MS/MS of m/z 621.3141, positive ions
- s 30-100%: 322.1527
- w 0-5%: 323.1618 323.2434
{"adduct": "[2M+Na]+", "neutral_mass": "299.1634", "formula": "C17H21N3O2", "instrument": "Bruker timsTOF Pro 2", "collision_energy": "60 eV", "ccs": "249.7"}
